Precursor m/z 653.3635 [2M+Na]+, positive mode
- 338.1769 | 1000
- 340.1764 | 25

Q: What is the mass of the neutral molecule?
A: 315.1868
Q: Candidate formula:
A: C16H29NO3S
Q: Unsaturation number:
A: 3
Q: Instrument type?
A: Bruker timsTOF Pro 2
Q: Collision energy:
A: 20/40/60 eV combined
Q: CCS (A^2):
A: 257.1
